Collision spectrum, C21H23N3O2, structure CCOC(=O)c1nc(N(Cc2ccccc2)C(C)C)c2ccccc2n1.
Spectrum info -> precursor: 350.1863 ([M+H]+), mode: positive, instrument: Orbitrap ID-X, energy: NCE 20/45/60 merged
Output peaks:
s > 30 % | 91.0539	350.1862
m 5–30 % | 208.0869	234.1026	236.1182	252.1132	308.1397
w ≤ 5 % | 276.1499	278.1655
